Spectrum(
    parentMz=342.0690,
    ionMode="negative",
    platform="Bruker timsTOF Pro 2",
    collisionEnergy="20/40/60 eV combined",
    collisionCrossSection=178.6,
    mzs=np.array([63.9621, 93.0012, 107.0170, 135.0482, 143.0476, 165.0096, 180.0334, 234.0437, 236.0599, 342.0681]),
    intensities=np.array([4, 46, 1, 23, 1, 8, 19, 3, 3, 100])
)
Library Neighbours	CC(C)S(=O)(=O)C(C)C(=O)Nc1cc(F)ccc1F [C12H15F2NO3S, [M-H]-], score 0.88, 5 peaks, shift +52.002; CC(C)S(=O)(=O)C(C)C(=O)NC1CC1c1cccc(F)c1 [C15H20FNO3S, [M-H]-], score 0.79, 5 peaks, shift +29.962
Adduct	[M-H]-
Candidate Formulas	C14H18ClN3O3S (+1.6 ppm), C17H11F2N3O3 (-1.7 ppm), C8H19ClN7O2PS (+4.6 ppm), C15H8F3N7 (-8.9 ppm); 95 CHNOPSFCl formulas within 10 ppm
Formula	C14H18ClN3O3S
Fragments	234.0437 C11H9ClN3O-, 180.0334 C8H7ClN3-, 135.0482 C5H11O2S-, 93.0012 C2H5O2S-, 63.9621 O2S-
Groups	amide; sulfone; benzene ring; imidazole; aryl chloride
Name	N-(5-chloro-1-methyl-1H-1,3-benzodiazol-2-yl)-2-(propane-2-sulfonyl)propanamide
Smiles	CC(C)S(=O)(=O)C(C)C(=O)Nc1nc2cc(Cl)ccc2n1C
